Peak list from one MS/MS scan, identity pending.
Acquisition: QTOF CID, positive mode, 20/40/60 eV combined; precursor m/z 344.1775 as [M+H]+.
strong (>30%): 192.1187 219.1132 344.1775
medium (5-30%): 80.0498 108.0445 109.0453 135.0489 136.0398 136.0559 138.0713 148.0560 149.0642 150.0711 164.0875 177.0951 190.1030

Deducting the [M+H]+ adduct from the precursor gives 344.1775 - 1.0073 = 343.1702 Da.
Mass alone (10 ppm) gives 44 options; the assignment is C19H22FN3O2, error +1.8 ppm, RDBE 10.
Fragment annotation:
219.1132 C12H15N2O2+, loss of C7H8FN
192.1187 C12H15FN+, loss of C7H8N2O2
177.0951 C11H12FN+, loss of C8H11N2O2
164.0875 C10H11FN+, loss of C9H12N2O2
149.0642 C9H8FN+, loss of C10H15N2O2
136.0559 C8H7FN+, loss of C11H16N2O2
136.0398 C7H6NO2+, loss of C12H17FN2
109.0453 C7H6F+, loss of C12H17N3O2; fluorobenzyl
80.0498 C5H6N+, loss of C14H17FN2O2
With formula C19H22FN3O2, the structure that explains the spectrum is Cc1cc(F)ccc1N1CCCC(NC(=O)c2ccn(C)c(=O)c2)C1.
